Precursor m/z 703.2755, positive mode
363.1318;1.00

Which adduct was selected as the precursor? [2M+Na]+. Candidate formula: C19H20N2O4. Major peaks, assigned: 363.1318 C19H20N2NaO4+. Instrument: Bruker timsTOF Pro 2. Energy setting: stepped 20/40/60 eV. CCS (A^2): 296.1.
